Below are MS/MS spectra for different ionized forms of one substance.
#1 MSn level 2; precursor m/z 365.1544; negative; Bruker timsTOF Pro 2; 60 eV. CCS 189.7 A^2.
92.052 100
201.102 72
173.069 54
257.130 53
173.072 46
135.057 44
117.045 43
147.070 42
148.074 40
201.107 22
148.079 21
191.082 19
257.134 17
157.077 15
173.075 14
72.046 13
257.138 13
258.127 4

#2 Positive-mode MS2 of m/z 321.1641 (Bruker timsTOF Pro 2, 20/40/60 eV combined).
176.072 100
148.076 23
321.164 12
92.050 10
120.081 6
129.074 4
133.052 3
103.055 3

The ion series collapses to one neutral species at 320.1562 from 365.1544 as [M+HCOO]-; 320.1568 from 321.1641 as [M+H]+.
Formula	C17H24N2O2S
Fragments	from the [M+HCOO]- precursor, 257.130 C15H17N2O2-; 201.102 C12H13N2O-; 173.072 C10H9N2O-; 135.057 C7H7N2O-; 92.052 C6H6N-
Smiles	CCSC1CCCC1NC(=O)c1cccc(NC(=O)CC)c1
